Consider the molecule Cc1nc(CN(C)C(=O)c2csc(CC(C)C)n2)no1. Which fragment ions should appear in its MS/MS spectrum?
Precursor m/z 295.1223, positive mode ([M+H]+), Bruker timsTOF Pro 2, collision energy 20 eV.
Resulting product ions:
168.049[100]
186.059[6]
211.091[31]
253.113[10]
295.123[31]
CCS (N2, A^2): 166.4
